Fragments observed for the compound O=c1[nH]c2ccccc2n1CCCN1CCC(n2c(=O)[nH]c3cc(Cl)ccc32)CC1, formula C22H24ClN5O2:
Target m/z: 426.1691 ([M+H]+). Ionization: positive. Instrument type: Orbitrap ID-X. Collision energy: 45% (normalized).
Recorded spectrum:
# m/z (Th),Rel. Int. %,assignment
119.060,2,C7H7N2+
147.055,47,C8H7N2O+
175.087,100,C10H11N2O+
